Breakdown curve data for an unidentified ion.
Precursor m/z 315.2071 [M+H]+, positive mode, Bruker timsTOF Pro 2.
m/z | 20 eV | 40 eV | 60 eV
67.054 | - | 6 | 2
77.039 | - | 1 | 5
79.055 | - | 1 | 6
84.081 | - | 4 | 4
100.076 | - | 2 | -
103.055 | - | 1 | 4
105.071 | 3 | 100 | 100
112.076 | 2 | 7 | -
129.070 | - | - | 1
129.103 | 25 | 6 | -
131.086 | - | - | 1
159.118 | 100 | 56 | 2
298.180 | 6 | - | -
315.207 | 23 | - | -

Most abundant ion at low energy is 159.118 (C12H15+); at high energy it is 105.071 (C8H9+).
fragments: 159.118 C12H15+, 129.103 C6H13N2O+, 105.071 C8H9+
formula: C19H26N2O2
smiles: Cc1cccc(C2(C(=O)N3CCCC(C(N)=O)C3)CCCC2)c1
name: 1-[1-(3-methylphenyl)cyclopentanecarbonyl]piperidine-3-carboxamide
